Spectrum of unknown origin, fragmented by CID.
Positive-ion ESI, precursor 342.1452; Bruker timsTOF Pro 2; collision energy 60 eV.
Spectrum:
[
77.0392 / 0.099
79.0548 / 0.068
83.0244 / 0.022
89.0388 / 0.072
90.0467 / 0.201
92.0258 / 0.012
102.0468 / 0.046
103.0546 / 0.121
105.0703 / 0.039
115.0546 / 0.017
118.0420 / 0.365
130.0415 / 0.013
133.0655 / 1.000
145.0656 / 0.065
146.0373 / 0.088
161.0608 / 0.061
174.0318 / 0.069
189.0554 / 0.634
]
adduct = [M+H]+
formula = C18H19N3O4
groups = amide, methoxy, benzene ring, pyrrolidine, furan
smiles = o1nc(C)nc1C1CCCN1C(=O)c1oc2ccc(OC)cc2c1C
